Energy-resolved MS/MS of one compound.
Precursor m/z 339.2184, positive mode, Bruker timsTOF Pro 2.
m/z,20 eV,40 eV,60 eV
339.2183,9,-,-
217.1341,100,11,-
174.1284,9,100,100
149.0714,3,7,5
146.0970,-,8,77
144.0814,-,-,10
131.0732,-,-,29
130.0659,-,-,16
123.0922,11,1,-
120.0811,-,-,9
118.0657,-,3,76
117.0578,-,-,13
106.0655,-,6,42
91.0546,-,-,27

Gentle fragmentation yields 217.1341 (C13H17N2O+) as the main ion, while stronger fragmentation makes 174.1284 (C12H16N+) the main ion.
Ion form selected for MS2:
[M+H]+
Propose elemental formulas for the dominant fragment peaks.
217.1341 C13H17N2O+; 174.1284 C12H16N+; 146.0970 C10H12N+; 144.0814 C10H10N+; 131.0732 C9H9N+; 130.0659 C9H8N+; 123.0922 C7H11N2+; 118.0657 C8H8N+
What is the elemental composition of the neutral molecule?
C20H26N4O
Structure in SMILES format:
O=C(NCCc1ccccn1)NCc1ccccc1N1CCCCC1
